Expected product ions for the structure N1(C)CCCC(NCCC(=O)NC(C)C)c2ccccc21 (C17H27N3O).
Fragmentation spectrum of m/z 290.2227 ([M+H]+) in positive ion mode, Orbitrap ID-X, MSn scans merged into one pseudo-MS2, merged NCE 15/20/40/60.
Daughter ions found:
[91.054,12][C7H7+]  [117.057,11][C8H7N+]  [118.065,9][C8H8N+]  [130.065,14][C9H8N+]  [132.081,22][C9H10N+]  [144.081,17][C10H10N+]  [145.089,10][C10H11N+]  [160.112,100][C11H14N+]
